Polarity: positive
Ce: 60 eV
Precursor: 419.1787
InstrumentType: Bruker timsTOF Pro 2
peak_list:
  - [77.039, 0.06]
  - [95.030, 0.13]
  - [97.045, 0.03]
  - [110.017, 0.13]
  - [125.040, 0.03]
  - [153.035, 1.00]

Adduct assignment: [M+H]+
Which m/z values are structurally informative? 77.039 = phenyl
Molecular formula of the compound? C22H24F2N2O4
List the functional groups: amide, methoxy, benzene ring, piperazine, aryl fluoride
What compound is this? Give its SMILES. O(C)c1ccc(C(=O)N2CC(C)N(C(=O)c3ccc(OC)cc3F)C(C)C2)c(F)c1
